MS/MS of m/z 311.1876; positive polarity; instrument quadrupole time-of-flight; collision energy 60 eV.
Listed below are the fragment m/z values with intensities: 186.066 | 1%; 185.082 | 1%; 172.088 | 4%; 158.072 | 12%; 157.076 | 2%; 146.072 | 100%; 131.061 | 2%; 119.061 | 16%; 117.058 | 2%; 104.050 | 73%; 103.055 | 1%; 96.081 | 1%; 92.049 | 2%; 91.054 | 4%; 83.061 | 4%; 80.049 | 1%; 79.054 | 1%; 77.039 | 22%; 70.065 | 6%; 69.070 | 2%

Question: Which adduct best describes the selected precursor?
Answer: [M+H]+
Question: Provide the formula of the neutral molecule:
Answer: C18H22N4O
Question: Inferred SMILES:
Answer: c1ccccc1-c1ncn(CC(=O)N(C2CC2)C(C)C2CC2)n1
